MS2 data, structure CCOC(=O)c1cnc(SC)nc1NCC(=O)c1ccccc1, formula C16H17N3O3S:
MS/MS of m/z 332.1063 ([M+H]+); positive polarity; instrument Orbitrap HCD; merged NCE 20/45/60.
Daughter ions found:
over 30%: [91.0542, 332.1064]
5 to 30%: [105.0334, 119.0491, 168.0227, 200.0404, 242.0746, 286.0647, 304.0751]
up to 5%: [74.0058, 95.0240, 95.0491, 140.0279, 215.0639, 227.0513, 258.0695]
